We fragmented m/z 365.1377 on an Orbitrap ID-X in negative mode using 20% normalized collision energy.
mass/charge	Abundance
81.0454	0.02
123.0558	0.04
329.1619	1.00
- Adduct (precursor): [M+Cl]-
- What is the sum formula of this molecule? C17H22N4O3
- Major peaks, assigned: 329.1619 C17H21N4O3-
- Substructure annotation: amide; benzene ring; pyrazole
- What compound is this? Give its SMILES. Cc1ccc(C(C)C)c(OCC(=O)NNC(=O)c2cc(C)[nH]n2)c1
